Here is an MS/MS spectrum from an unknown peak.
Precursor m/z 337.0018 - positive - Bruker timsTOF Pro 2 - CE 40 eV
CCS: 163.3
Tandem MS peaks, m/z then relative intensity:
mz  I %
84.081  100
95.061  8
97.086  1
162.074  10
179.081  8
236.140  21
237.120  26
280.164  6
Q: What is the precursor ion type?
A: [M+H]+
Q: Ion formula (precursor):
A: C11H15BrFN2O2S+
Q: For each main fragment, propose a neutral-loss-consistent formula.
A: 84.081 C5H10N+
Q: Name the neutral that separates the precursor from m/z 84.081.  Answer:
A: C6H5BrFNO2S
Q: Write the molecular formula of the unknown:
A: C11H14BrFN2O2S
Q: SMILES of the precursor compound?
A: O=S(=O)(NC1CCNCC1)c1ccc(F)cc1Br
